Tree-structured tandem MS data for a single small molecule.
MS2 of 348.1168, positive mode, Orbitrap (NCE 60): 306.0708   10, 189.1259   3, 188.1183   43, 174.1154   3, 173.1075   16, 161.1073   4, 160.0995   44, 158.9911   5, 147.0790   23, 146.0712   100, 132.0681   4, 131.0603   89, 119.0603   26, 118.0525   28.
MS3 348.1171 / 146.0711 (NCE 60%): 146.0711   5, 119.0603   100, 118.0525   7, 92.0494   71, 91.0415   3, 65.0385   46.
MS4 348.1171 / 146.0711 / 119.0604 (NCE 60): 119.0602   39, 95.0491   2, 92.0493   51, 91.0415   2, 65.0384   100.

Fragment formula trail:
C17H19FN3O2S+, minus C9H11FO2S gives C8H8N3+, minus CHN gives C7H7N2+
Adduct	[M+H]+
Formula	C17H18FN3O2S
Name	4-FLUORO-N-[(1-PROPYL-1H-1,3-BENZODIAZOL-5-YL)METHYL]BENZENE-1-SULFONAMIDE
Smiles	CCCn1cnc2cc(CNS(=O)(=O)c3ccc(F)cc3)ccc21
